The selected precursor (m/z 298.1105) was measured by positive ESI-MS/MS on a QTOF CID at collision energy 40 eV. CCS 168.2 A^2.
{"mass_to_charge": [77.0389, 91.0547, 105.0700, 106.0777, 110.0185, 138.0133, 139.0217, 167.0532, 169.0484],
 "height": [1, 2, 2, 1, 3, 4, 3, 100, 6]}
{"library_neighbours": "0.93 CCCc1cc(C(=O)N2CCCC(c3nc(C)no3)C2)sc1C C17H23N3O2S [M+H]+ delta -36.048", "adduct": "[M+H]+", "formula": "C14H19NO4S", "smiles": "CCCc1cc(C(=O)N2CCOCC2C(=O)O)sc1C"}
